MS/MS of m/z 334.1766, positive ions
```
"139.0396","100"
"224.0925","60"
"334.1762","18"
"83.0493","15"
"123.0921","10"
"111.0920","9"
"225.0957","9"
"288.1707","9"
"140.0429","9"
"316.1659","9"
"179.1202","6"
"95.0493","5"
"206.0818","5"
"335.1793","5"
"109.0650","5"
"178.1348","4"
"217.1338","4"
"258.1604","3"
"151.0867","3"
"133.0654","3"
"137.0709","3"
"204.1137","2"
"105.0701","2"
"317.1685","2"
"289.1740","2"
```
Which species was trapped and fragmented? [M+H]+. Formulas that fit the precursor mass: C9H25ClFN7O3 (+0.5 ppm), C17H23N3O4 (+1.4 ppm), C14H27ClF3NO2 (+3.2 ppm), C13H27F3NO3P (+3.8 ppm); 31 CHNOPSFCl formulas within 10 ppm. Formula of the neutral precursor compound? C17H23N3O4. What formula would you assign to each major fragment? 316.1659 C17H22N3O3+, 288.1707 C16H22N3O2+, 224.0925 C11H14NO4+, 179.1202 C10H15N2O+, 139.0396 C7H7O3+, 123.0921 C7H11N2+, 111.0920 C6H11N2+, 83.0493 C5H7O+. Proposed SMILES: Cc1cc(CO)oc1C(=O)NC1CCOC1c1c(C)nn(C)c1C. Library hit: 5-(hydroxymethyl)-3-methyl-N-[(2R,3S)-2-(1,3,5-trimethyl-1H-pyrazol-4-yl)oxolan-3-yl]furan-2-carboxamide. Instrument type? Bruker timsTOF Pro 2. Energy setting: 20/40/60 eV combined. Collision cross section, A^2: 182.8.
